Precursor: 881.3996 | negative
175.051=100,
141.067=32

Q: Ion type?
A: [M-H]-
Q: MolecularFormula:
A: C49H54N8O8
Q: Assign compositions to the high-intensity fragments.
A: 175.051 C9H7N2O2-, 141.067 C6H9N2O2-
Q: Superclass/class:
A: Organoheterocyclic compounds / Naphthopyrans
Q: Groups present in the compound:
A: amide, methoxy, carbamate, benzene ring, pyrrolidine, imidazole
Q: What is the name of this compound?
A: Velpatasvir
Q: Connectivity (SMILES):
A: COCC1CC(c2ncc(-c3ccc4c(c3)COc3cc5c(ccc6[nH]c(C7CCC(C)N7C(=O)C(NC(=O)OC)C(C)C)nc65)cc3-4)[nH]2)N(C(=O)C(NC(=O)OC)c2ccccc2)C1
Q: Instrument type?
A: Orbitrap ID-X
Q: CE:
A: NCE 60
